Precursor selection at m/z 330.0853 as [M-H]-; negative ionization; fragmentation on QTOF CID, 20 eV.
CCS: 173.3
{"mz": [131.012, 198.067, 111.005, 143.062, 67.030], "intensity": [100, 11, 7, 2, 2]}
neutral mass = 331.0932
candidate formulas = C15H9N9O (-1.3 ppm), C20H11F2N3 (+1.4 ppm), C17H12F3N3O (-2.0 ppm), C14H13N5O5 (+2.7 ppm); 66 CHNOPSFCl formulas within 10 ppm
formula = C17H12F3N3O
precursor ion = C17H11F3N3O-
fragments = 198.067 C11H8N3O-, 131.012 C6H2F3-, 111.005 C6HF2-
smiles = O=C(NCc1ccccc1-n1ccnc1)c1c(F)cc(F)cc1F
name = 2,4,6-trifluoro-N-{[2-(1H-imidazol-1-yl)phenyl]methyl}benzamide
